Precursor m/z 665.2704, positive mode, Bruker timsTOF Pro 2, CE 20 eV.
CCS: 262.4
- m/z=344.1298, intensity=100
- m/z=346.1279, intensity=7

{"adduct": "[2M+Na]+", "formula": "C17H23NO3S"}
